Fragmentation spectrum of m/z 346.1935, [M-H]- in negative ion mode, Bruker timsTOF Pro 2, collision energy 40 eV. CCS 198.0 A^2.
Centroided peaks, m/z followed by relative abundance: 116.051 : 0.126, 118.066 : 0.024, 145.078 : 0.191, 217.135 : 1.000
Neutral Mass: 347.1998
Precursor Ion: C22H24N3O-
Fragments: 217.135 C13H17N2O-, 145.078 C9H9N2-, 116.051 C8H6N-
Formula: C22H25N3O
Rdbe: 12
Groups: amide, tertiary amine, benzene ring, indole, piperidine
Smiles: O=C(NCc1cc2ccccc2[nH]1)C1CCN(Cc2ccccc2)CC1
